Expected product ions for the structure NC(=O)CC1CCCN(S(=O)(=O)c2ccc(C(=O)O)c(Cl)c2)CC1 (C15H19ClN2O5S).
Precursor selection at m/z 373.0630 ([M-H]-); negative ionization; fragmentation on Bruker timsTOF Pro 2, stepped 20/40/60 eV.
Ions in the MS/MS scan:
111.0006 : 4 C6H4Cl-
126.0117 : 3
174.9628 : 20 C6H4ClO2S-
189.9737 : 22 C6H5ClNO2S-
286.0674 : 10 C13H17ClNO2S-
312.0466 : 3 C14H15ClNO3S-
329.0740 : 100 C14H18ClN2O3S-
373.0620 : 3 C15H18ClN2O5S-
Collision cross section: 175.3
